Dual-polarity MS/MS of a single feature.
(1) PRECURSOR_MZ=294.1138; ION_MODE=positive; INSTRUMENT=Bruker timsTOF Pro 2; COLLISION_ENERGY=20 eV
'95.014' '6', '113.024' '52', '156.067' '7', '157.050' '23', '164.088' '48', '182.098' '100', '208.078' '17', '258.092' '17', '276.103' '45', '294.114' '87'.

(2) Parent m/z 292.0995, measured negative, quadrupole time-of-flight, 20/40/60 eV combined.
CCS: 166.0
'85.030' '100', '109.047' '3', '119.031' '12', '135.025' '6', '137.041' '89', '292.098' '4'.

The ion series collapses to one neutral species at 293.1065 from 294.1138 as [M+H]+; 293.1068 from 292.0995 as [M-H]-.
Question: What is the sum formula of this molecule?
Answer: C15H16FNO4
Question: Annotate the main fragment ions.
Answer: from the [M+H]+ precursor, 276.103 C15H15FNO3+, 258.092 C15H13FNO2+, 182.098 C10H13FNO+, 164.088 C10H11FN+, 157.050 C7H9O4+
Question: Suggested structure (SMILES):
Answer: O=C(O)C1(C(=O)N2CCOC(c3ccc(F)cc3)C2)CC1
